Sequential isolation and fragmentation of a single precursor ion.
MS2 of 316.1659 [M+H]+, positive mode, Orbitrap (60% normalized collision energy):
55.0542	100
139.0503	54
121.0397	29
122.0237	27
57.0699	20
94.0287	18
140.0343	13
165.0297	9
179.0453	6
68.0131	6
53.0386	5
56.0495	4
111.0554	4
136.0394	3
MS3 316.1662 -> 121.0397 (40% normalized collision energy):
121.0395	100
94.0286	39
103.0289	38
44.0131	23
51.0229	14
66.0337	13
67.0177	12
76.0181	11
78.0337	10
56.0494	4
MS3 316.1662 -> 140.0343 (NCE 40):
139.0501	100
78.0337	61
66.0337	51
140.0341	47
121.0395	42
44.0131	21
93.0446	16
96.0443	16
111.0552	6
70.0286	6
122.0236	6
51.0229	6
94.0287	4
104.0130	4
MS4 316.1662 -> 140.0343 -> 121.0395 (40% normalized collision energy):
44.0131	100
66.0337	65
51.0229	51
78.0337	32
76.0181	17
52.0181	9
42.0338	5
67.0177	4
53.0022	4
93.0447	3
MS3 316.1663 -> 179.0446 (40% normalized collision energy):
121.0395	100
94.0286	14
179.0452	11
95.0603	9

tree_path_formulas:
C17H22N3O3+ -(C11H17NO2)-> C6H5N2O+
Molecular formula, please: C17H21N3O3
Best-matching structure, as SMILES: CC(C)(C)c1cc(NC(=O)c2ccnc(OCC3CC3)c2)on1
